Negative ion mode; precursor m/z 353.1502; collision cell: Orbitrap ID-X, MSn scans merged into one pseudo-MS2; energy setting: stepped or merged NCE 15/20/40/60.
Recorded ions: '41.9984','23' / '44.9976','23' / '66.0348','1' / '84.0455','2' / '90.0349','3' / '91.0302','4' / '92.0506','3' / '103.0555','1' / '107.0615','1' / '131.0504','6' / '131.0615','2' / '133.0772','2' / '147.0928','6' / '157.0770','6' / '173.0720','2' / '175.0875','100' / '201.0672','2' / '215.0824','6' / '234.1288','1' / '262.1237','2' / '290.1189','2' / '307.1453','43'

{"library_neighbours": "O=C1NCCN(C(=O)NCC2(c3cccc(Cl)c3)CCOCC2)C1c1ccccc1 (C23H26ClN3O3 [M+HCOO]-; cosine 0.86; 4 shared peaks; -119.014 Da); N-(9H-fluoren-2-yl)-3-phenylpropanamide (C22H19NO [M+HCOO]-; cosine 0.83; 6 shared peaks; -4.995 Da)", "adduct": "[M+HCOO]-", "formula": "C19H20N2O2", "smiles": "O=C(CCc1ccccc1)Nc1cccc(N2CCCC2=O)c1"}
